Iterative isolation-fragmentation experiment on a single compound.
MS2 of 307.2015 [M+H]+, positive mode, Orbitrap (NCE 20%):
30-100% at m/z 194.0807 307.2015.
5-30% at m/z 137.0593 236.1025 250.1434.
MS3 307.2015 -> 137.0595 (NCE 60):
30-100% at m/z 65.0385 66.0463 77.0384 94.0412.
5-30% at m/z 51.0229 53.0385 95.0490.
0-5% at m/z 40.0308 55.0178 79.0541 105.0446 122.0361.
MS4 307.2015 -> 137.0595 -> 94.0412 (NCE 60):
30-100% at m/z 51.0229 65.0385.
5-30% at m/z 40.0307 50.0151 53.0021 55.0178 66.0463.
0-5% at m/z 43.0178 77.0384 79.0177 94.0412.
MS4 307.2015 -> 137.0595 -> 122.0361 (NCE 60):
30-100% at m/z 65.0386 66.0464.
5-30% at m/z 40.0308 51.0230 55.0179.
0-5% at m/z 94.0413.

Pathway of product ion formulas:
C17H27N2O3+ -(C9H18N2O)-> C8H9O2+ -(C2H3O)-> C6H6O+
C17H27N2O3+ -(C9H18N2O)-> C8H9O2+ -(CH3)-> C7H6O2+
FORMULA: C17H26N2O3
SMILES: COc1cccc(CNC2CC2)c1OCC(=O)NC(C)(C)C
NAME: N-tert-butyl-2-{2-[(cyclopropylamino)methyl]-6-methoxyphenoxy}acetamide
